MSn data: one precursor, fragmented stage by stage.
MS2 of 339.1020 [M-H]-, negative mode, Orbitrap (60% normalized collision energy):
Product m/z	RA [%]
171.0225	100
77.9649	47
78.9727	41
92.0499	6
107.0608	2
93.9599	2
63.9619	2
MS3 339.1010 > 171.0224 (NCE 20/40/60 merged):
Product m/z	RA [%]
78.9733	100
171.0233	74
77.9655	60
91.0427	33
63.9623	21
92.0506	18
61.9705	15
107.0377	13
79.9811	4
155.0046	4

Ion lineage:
C15H19N2O5S- -(C9H12O3)-> C6H7N2O2S-
FORMULA: C15H20N2O5S
SMILES: O1C(=O)C(CCC(=O)Nc2ccc(S(N)(=O)=O)cc2)CC1(C)C
